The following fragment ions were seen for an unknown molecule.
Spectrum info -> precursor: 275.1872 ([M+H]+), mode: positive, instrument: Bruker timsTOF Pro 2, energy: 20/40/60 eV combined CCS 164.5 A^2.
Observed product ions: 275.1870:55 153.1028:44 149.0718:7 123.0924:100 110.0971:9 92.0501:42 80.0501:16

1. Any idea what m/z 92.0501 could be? C6H6N+
2. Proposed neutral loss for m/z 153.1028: C7H10N2
3. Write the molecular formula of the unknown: C15H22N4O
4. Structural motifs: secondary amine; urea; pyridine; piperidine
5. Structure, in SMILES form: C1CNCCC12CC2NC(=O)N(C)Cc1ccccn1
